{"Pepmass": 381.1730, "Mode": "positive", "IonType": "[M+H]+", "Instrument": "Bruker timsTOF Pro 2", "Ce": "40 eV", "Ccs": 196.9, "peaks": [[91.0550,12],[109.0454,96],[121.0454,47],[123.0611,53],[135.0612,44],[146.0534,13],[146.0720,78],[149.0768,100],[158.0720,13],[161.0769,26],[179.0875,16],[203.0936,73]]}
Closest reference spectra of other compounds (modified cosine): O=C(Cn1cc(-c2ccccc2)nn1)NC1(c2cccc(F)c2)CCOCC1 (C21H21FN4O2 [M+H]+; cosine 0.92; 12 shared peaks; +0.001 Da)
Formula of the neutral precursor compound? C21H21FN4O2
Functional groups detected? amide, benzene ring, aryl fluoride
Give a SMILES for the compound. O=C(Cn1cc(-c2ccccc2)nn1)NC1(c2ccc(F)cc2)CCOCC1
What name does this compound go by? N-[4-(4-fluorophenyl)oxan-4-yl]-2-(4-phenyl-1H-1,2,3-triazol-1-yl)acetamide
